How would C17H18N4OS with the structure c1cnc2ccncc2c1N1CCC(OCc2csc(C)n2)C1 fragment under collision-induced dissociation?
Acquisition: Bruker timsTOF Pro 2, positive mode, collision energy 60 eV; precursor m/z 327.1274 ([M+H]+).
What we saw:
**over 30%** 70.995	112.022 [C5H6NS+]	158.072 [C9H8N3+]
**5 to 30%** 129.045 [C8H5N2+]	130.052 [C8H6N2+]	131.060 [C8H7N2+]	146.071 [C8H8N3+]	157.064	169.073	170.074	171.092 [C11H11N2+]	172.089	181.076 [C12H9N2+]	183.079	184.088 [C11H10N3+]	185.095	188.083 [C10H10N3O+]	198.103 [C12H12N3+]	214.099 [C12H12N3O+]	216.113 [C12H14N3O+]
Ion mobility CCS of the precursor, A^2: 172.8
